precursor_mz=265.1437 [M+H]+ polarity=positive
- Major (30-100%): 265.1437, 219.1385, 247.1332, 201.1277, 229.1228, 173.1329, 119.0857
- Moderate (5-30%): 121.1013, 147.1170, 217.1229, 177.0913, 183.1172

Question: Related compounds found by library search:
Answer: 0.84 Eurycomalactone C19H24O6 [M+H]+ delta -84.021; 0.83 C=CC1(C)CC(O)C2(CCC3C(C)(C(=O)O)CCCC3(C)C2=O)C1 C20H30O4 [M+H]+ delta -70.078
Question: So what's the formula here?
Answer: C15H20O4
Question: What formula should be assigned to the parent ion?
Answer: C15H21O4+
Question: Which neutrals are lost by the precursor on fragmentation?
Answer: H2O (water) to 247.1332, H4O2 (two waters) to 229.1228, CH2O2 (formic acid (or H2O + CO)) to 219.1385
Question: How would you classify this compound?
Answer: Prenol lipids / Terpene lactones
Question: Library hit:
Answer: (4R)-3-methylidene-4-[(E)-3-methyl-4-(4-methyl-5-oxooxolan-2-yl)but-2-enyl]oxolan-2-one
Question: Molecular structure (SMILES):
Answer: C=C1C(=O)OCC1CC=C(C)CC1CC(C)C(=O)O1
Question: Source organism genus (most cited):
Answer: Anthemis
Question: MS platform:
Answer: Orbitrap ID-X
Question: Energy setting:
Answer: 20% (normalized)
